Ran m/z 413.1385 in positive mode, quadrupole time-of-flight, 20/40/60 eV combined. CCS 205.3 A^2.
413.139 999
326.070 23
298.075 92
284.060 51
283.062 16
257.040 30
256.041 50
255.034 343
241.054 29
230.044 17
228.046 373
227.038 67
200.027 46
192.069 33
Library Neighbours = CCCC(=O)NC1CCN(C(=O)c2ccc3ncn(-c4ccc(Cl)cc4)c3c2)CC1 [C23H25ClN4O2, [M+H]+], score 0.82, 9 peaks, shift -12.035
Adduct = [M+H]+
Formula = C21H21ClN4O3
Precursor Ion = C21H22ClN4O3+
Smiles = C(=O)(CN(C)C(=O)c1ccc2ncn(-c3ccc(Cl)cc3)c2c1)N1CCOCC1
Name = 1-(4-chlorophenyl)-N-methyl-N-[2-(morpholin-4-yl)-2-oxoethyl]-1H-1,3-benzodiazole-6-carboxamide
